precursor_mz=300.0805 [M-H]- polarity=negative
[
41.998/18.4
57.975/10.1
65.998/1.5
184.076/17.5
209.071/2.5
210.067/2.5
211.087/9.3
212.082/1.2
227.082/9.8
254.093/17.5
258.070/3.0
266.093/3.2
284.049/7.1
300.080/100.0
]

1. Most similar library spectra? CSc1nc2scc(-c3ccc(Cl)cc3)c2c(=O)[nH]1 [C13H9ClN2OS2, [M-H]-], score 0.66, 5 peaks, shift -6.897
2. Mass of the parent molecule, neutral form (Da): 301.0885
3. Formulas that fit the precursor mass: C14H17ClFNO3 (-1.1 ppm), C15H15N3O2S (-2.4 ppm), C16H16NO3P (+3.3 ppm), C11H18ClF2NO4 (-4.9 ppm); 22 CHNOPSFCl formulas within 5 ppm
4. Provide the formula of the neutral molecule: C15H15N3O2S
5. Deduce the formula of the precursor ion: C15H14N3O2S-
6. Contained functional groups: lactam; thioether; benzene ring; pyrimidine
7. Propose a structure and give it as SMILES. CSc1nc(=O)c2c([nH]1)NC(=O)CC2c1ccc(C)cc1
8. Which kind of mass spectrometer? Orbitrap ID-X, MSn scans merged into one pseudo-MS2
9. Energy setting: stepped or merged NCE 20/40/45/60
